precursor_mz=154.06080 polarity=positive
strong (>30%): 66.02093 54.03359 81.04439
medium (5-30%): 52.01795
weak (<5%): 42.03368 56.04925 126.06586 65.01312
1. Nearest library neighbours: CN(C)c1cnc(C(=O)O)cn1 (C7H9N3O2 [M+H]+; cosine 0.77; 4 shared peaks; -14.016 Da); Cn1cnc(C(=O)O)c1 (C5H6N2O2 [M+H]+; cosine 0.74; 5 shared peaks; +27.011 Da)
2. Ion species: [M+H]+
3. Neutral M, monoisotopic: 153.0538
4. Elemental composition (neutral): C6H7N3O2
5. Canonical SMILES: CNc1cnc(C(=O)O)cn1
6. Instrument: Orbitrap ID-X
7. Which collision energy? NCE 60
